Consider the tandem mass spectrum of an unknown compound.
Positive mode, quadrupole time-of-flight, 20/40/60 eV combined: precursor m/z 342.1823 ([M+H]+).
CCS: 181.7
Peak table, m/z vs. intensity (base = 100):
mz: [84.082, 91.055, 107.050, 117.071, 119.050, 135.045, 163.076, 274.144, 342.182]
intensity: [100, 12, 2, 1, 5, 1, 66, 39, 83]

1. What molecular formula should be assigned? C19H23N3O3
2. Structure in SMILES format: CC(C(=O)N1CCCC(n2ccnc2)C1)c1ccc2c(c1)OCCO2
